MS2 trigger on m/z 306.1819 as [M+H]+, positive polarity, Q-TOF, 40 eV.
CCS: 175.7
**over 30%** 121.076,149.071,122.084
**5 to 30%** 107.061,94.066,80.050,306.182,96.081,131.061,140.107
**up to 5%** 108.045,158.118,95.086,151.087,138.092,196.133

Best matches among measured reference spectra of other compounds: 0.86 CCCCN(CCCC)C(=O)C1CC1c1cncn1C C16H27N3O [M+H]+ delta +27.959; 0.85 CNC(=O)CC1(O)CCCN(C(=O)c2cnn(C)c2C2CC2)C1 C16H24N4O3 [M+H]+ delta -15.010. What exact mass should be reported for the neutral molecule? 305.1739. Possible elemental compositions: C9H23N9OS (0.0 ppm), C13H24FN3O4 (-1.5 ppm), C16H23N3O3 (+2.2 ppm), C14H28NO4P (-3.2 ppm), C11H24ClN7O (+5.0 ppm); 15 CHNOPSFCl formulas within 10 ppm. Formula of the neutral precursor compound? C16H23N3O3. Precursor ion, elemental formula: C16H24N3O3+. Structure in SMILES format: Cn1cncc1C1CC1C(=O)N1CCCC(CCC(=O)O)C1.
